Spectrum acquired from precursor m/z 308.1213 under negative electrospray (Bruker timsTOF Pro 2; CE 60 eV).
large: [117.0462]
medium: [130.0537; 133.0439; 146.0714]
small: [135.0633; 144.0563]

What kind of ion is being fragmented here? [M-H]-
Q: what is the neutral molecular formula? C18H16FN3O
Substructure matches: amide, benzene ring, imidazole, aryl fluoride
Structure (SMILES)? O=C(NCc1nc2ccccc2[nH]1)C1(c2ccc(F)cc2)CC1
